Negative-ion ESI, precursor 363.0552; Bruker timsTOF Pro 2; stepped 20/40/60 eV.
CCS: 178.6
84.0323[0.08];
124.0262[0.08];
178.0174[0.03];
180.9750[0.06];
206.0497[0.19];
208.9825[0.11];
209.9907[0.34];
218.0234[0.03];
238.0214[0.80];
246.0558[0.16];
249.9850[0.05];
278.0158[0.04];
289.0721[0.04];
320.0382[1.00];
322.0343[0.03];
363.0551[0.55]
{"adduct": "[M-H]-", "neutral_mass": "364.0622", "formula": "C13H13ClN8OS", "fragments": "238.0214 C10H9ClN3S-; 209.9907 C8H5ClN3S-; 206.0497 C10H9ClN3-", "smiles": "CCn1c(SCC(=O)Nc2nnn[nH]2)nnc1-c1cccc(Cl)c1"}
